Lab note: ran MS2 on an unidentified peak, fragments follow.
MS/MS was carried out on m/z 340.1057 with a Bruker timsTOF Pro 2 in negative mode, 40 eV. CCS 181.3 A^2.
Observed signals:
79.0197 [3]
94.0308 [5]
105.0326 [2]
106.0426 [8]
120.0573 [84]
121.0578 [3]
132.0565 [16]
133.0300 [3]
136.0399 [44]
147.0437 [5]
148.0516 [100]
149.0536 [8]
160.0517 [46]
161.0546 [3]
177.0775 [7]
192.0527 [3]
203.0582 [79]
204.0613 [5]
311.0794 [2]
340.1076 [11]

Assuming [M-H]-, subtracting the adduct gives 340.1057 + 1.0073 = 341.1130 Da for the neutral.
Within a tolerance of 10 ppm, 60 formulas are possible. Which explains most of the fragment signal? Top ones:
C13H16FN5O5 -1.7 ppm, 99%
C16H15N5O4 +1.7 ppm, 98%
C14H17F2N5OS +2.3 ppm, 100%
Result: C16H15N5O4 (+1.7 ppm, RDBE 12). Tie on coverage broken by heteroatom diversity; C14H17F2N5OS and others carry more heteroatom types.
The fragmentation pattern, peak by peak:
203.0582 C9H7N4O2-, loss of C7H7NO2
177.0775 C8H9N4O-, loss of C8H5NO3
160.0517 C8H6N3O-, loss of C8H8N2O3
148.0516 C7H6N3O-, loss of C9H8N2O3
136.0399 C7H6NO2-, loss of C9H8N4O2
132.0565 C7H6N3-, loss of C9H8N2O4
120.0573 C6H6N3-, loss of C10H8N2O4
106.0426 C5H4N3-, loss of C11H10N2O4
94.0308 C5H4NO-, loss of C11H10N4O3
Proposed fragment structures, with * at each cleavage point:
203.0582 *C(=O)NCCc1nnc(-c2ccco2)[nH]1
177.0775 *NCCc1nnc(-c2ccco2)[nH]1
160.0517 *CCc1nnc(-c2ccco2)[nH]1
148.0516 *Cc1nnc(-c2ccco2)[nH]1
Our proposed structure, Cc1cc([N+](=O)[O-])ccc1C(=O)NCCc1nnc(-c2ccco2)[nH]1, matches the formula C16H15N5O4.
Similar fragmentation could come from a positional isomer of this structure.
